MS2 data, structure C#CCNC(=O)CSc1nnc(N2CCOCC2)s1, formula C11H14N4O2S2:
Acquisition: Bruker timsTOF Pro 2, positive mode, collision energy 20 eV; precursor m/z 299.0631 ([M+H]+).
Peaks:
Intense [over 30%]: m/z 244.022
Moderate [5 to 30%]: m/z 168.077; 202.011; 246.017; 299.063
Faint [up to 5%]: m/z 130.032
